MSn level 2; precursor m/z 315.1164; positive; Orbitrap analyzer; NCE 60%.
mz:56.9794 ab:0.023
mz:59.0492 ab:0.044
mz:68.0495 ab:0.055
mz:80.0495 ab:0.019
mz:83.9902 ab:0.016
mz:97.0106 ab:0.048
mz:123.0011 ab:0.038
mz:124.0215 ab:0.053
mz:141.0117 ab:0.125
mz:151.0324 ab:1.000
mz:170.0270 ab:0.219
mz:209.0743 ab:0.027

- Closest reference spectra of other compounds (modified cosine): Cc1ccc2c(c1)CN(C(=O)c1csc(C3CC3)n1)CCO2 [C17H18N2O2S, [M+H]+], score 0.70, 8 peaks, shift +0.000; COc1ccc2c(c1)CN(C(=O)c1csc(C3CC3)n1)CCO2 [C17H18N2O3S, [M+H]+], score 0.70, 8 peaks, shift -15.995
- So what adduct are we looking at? [M+H]+
- Neutral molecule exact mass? 314.1089
- Possible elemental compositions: C9H20ClFN6OS (-0.2 ppm), C17H18N2O2S (+0.7 ppm), C8H19ClN6O5 (-4.5 ppm), C22H15FO (-5.0 ppm); 26 CHNOPSFCl formulas within 5 ppm
- Identify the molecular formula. C17H18N2O2S
- Give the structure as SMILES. CC1COc2ccccc2CN1C(=O)c1csc(C2CC2)n1
